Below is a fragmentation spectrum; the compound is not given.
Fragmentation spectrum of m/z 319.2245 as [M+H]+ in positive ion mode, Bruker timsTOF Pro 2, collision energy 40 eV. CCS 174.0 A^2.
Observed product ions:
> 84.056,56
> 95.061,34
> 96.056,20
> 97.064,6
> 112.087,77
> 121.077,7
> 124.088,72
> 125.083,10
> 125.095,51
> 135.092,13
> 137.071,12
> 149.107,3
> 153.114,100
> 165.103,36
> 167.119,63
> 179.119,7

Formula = C16H26N6O
Smiles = CCn1nnc(C)c1CNCC1CCCOC1c1cnn(C)c1
